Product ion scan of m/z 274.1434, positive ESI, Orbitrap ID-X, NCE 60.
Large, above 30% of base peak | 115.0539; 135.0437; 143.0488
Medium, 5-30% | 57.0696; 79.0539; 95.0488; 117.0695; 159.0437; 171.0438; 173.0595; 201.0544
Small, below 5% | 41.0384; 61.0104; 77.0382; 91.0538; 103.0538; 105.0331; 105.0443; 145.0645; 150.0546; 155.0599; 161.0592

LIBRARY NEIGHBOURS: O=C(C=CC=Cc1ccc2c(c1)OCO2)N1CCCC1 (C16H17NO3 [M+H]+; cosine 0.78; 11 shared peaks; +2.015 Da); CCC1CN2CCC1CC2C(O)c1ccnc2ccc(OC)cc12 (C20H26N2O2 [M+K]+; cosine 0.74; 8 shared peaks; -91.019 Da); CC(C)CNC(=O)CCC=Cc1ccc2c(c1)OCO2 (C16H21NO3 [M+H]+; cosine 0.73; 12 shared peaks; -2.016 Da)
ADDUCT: [M+H]+
FORMULA: C16H19NO3
FRAGMENTS: 201.0544 C12H9O3+, 171.0438 C11H7O2+, 143.0488 C10H7O+, 135.0437 C8H7O2+, 117.0695 C9H9+, 115.0539 C9H7+, 79.0539 C6H7+, 57.0696 C4H9+
DIAGNOSTIC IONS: 57.0696 = butyl cation
CLASS: Organoheterocyclic compounds > Benzodioxoles
NP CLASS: Shikimates and Phenylpropanoids / Phenylpropanoids (C6-C3)
NAME: Piperlonguminine
SMILES: CC(C)CNC(=O)C=CC=Cc1ccc2c(c1)OCO2
MAIN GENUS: Piper
